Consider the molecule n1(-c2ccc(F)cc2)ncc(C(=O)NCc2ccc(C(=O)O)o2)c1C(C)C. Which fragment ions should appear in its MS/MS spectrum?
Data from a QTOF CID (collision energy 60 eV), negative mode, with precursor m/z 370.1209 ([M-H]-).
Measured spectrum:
79.0172 (I=3)
90.0355 (I=7)
92.0522 (I=9)
94.0310 (I=3)
96.0457 (I=10)
110.0412 (I=100)
128.9923 (I=4)
134.0406 (I=19)
152.9920 (I=2)
176.0871 (I=15)
185.0531 (I=3)
187.0872 (I=5)
188.0732 (I=3)
199.0523 (I=6)
199.0678 (I=4)
200.0571 (I=3)
203.1009 (I=4)
215.0826 (I=5)
Collision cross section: 199.5
